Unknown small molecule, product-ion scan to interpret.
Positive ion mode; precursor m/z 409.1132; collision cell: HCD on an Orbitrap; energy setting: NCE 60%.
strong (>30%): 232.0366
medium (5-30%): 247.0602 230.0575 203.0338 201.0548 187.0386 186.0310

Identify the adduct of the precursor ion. [M+H]+
Exact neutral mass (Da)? 408.1056
Which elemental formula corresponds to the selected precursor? C19H21O10+
Q: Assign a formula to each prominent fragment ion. 247.0602 C13H11O5+, 232.0366 C12H8O5+, 201.0548 C12H9O3+, 187.0386 C11H7O3+, 186.0310 C11H6O3+
Peak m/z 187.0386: C11H7O3+
Losses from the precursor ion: C6H10O5 (an anhydrohexose) to 247.0602
Best-fit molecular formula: C19H20O10
Count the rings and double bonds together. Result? 10
Class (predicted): 1-benzopyrans
Origin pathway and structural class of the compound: Polyketides; Chromanes; Chromones
Detected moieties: alcohol, methoxy, glycoside, benzene ring, furan
Best-matching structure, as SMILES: COc1c2ccoc2cc2oc(COC3OC(CO)C(O)C(O)C3O)cc(=O)c12
What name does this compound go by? Khelloside
What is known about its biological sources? Ammi visnaga
